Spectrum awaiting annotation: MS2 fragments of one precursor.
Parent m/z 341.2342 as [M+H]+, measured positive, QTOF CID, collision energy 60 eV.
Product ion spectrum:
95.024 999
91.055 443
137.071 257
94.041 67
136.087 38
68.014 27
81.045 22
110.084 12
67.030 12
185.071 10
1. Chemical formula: C20H28N4O
2. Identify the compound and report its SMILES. CC1CN(Cc2ccccc2)CCCN1C(=O)c1cn(C(C)C)cn1
